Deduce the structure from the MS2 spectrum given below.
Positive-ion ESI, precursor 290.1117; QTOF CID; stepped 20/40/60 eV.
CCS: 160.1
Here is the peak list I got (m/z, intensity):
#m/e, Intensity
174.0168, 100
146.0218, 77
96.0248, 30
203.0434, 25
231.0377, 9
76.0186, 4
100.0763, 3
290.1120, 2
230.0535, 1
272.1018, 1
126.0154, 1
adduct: [M+H]+
formula: C12H14F3N3O2
smiles: CC(C)NC(=O)CNC(=O)c1cccnc1C(F)(F)F
